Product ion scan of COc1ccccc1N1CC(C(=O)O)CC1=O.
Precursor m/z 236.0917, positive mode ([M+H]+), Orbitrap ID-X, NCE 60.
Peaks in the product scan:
79.0541 49 C6H7+
91.0542 69 C7H7+
93.0573 107 C6H7N+
95.0491 40 C6H7O+
106.0652 49 C7H8N+
108.0443 56 C6H6NO+
108.0807 35 C7H10N+
120.0445 761 C7H6NO+
121.0523 999 C7H7NO+
130.0652 53 C9H8N+
136.0758 272 C8H10NO+
147.0681 35 C9H9NO+
